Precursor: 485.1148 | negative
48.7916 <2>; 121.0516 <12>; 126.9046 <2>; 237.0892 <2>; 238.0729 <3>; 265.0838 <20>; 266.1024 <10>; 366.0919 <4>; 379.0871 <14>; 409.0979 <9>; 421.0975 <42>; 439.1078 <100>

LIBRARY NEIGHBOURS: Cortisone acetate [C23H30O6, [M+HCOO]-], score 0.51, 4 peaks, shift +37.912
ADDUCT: [M+HCOO]-
FORMULA: C21H18ClFN6O2
PRECURSOR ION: C22H19ClFN6O4-
NAME: Ravoxertinib
SMILES: C(O)C(c1ccc(Cl)c(F)c1)n1ccc(-c2ccnc(Nc3ccnn3C)n2)cc1=O
INSTRUMENT: Orbitrap ID-X
COLLISION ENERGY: stepped or merged NCE 20/30/60
